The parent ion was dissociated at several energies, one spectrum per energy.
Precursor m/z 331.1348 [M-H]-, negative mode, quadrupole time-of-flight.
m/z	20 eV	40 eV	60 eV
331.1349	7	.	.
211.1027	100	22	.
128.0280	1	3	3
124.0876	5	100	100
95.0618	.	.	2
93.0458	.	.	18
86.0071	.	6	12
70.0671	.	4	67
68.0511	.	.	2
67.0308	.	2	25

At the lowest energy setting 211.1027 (C9H15N4S-) is the base peak; at the highest, 124.0876 (C6H10N3-) is.
{"fragments": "211.1027 C9H15N4S-, 124.0876 C6H10N3-, 93.0458 C5H5N2-, 70.0671 C4H8N-, 67.0308 C3H3N2-", "formula": "C15H20N6OS", "name": "4-(3-ethyl-1,2,4-thiadiazol-5-yl)-N-(pyridin-3-yl)-1,4-diazepane-1-carboxamide", "smiles": "CCc1nsc(N2CCCN(C(=O)Nc3cccnc3)CC2)n1"}
